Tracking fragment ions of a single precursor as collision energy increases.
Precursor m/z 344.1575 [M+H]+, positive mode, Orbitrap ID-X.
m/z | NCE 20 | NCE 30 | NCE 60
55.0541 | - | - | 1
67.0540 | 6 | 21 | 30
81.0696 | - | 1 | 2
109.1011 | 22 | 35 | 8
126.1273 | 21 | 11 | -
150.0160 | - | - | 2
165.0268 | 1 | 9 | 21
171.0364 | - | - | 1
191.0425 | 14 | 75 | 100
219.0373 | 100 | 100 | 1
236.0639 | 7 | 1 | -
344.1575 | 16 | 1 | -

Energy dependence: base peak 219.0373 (C8H6F3N2O2+) at low CE -> 191.0425 (C7H6F3N2O+) at high CE.
Which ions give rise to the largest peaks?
219.0373 C8H6F3N2O2+; 191.0425 C7H6F3N2O+; 165.0268 C5H4F3N2O+; 126.1273 C8H16N+; 109.1011 C8H13+; 67.0540 C5H7+
MolecularFormula:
C16H20F3N3O2
Annotated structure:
CC(C(=O)NCCC1=CCCCC1)n1nc(C(F)(F)F)ccc1=O
